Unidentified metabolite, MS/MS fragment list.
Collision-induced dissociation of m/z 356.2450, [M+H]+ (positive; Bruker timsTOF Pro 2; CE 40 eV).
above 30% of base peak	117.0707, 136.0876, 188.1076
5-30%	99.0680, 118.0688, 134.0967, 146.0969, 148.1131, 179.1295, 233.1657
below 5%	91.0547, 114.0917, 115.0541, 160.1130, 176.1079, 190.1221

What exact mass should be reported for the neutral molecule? 355.2372. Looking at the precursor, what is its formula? C20H30N5O+. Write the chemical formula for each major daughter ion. 188.1076 C12H14NO+, 146.0969 C10H12N+, 136.0876 C7H10N3+, 134.0967 C9H12N+, 117.0707 C9H9+. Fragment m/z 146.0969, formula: C10H12N+. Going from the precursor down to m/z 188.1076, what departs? C8H16N4. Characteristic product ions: 91.0547 = benzyl/tropylium. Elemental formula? C20H29N5O. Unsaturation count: 9. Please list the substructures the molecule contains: tertiary amine; benzene ring; morpholine. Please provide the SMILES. CN(Cc1nnc(C2CC2)n1C)CC1OCCN(C)C1c1ccccc1.
